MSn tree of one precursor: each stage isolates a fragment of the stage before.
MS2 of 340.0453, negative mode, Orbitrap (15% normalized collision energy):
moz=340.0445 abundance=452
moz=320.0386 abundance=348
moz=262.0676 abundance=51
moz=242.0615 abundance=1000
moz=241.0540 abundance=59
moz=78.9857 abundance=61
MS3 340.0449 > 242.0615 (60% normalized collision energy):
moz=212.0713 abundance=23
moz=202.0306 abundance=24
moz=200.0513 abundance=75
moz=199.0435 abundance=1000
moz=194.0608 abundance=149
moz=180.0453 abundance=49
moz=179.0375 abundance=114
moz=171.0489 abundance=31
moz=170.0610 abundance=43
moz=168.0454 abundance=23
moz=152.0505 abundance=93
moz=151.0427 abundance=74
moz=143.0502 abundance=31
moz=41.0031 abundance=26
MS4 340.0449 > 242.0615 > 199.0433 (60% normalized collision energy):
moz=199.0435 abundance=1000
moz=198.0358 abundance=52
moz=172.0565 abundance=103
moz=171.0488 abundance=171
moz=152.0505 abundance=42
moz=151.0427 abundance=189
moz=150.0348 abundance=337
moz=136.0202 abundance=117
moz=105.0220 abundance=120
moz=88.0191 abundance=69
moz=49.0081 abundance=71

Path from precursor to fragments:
C15H12F2NO4S- -(CH3FO2S)-> C14H9FNO2- -(C2H3O)-> C12H6FNO-
ADDUCT	[M-H]-
FORMULA	C15H13F2NO4S
CLASS	Benzene and substituted derivatives / Diphenylethers
SMILES	CC(=O)c1ccc(NS(C)(=O)=O)c(Oc2ccc(F)cc2F)c1
